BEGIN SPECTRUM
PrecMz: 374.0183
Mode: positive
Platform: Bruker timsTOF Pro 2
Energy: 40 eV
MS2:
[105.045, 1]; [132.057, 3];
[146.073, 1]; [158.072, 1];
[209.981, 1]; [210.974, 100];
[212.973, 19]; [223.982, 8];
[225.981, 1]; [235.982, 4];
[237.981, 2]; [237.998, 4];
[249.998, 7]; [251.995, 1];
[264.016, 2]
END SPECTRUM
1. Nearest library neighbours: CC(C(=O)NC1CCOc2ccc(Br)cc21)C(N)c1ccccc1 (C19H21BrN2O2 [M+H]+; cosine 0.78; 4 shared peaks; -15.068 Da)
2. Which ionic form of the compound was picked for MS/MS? [M+H]+
3. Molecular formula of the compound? C13H16BrN3O3S
4. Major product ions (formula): 132.057 C7H6N3+
5. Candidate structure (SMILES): O=S(=O)(CCOCC1CC1)Nc1ncc2[nH]ccc2c1Br
